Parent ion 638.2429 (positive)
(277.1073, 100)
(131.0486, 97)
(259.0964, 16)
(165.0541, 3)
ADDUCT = [M+NH4]+
FORMULA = C30H36O14
FRAGMENTS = 277.1073 C15H17O5+, 259.0964 C15H15O4+, 131.0486 C9H7O+
CLASS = Prenol lipids / Terpene glycosides
GROUPS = ester, ketone, alcohol, glycoside, benzene ring
SMILES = CC1=CC(=O)C2(OC3OC(C)C(O)C(O)C3OC(=O)C=Cc3ccccc3)C=COC(OC3OC(CO)C(O)C(O)C3O)C12
INSTRUMENT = Orbitrap ID-X
COLLISION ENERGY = 20% (normalized)
